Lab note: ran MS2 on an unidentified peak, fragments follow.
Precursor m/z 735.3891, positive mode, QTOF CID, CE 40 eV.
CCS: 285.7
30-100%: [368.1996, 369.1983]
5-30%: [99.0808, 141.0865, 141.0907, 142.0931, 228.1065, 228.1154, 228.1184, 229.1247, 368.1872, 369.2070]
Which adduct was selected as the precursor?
[2M+H]+
Q: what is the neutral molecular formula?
C21H25N3O3
SMILES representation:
C1CCC(CCC(=O)Nc2ccc(C(=O)NCc3ccncc3)cc2)OC1
